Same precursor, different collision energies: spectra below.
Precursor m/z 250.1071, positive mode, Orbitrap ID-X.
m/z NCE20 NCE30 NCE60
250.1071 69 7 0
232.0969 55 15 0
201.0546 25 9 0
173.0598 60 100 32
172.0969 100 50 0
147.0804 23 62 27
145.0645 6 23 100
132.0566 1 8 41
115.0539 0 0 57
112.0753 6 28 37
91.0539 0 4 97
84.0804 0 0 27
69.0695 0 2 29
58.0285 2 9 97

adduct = [M+H]+
formula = C13H15NO4
smiles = COc1cccc(C2C(C(=O)O)CC(=O)N2C)c1
